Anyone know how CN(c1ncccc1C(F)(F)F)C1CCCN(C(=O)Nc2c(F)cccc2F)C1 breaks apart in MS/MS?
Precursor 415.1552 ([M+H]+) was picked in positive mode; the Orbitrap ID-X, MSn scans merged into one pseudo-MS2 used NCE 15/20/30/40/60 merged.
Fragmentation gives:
[41.039, 0.05] (C3H5+)
[42.034, 0.04] (C2H4N+)
[55.054, 0.08] (C4H7+)
[56.013, 0.07] (C2H2NO+)
[56.049, 0.36] (C3H6N+)
[67.054, 0.26] (C5H7+)
[84.081, 1.00] (C5H10N+)
[110.060, 0.13] (C6H8NO+)
[128.030, 0.08] (C6H4F2N+)
[187.048, 0.06] (C8H6F3N2+)
[189.063, 0.05] (C8H8F3N2+)
[201.063, 0.44] (C9H8F3N2+)
[239.099, 0.34] (C12H13F2N2O+)
[260.137, 0.60] (C12H17F3N3+)
[286.116, 0.75] (C13H15F3N3O+)
[415.156, 0.03] (C19H20F5N4O+)
